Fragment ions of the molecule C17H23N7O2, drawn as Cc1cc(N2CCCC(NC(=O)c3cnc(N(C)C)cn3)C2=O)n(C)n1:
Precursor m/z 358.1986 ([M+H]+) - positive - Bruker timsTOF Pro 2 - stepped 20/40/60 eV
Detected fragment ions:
mass/charge	RA	annotation
80.0385	10	C4H4N2+
95.0612	44	C5H7N2+
122.0720	18	C6H8N3+
123.0804	5
124.0877	3	C6H10N3+
136.0875	2	C7H10N3+
150.0681	100	C7H8N3O+
151.1104	6
164.1190	51	C9H14N3+
166.1344	6	C9H16N3+
182.1295	3	C9H16N3O+
340.1892	9	C17H22N7O+
358.1988	85	C17H24N7O2+
Collision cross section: 192.2
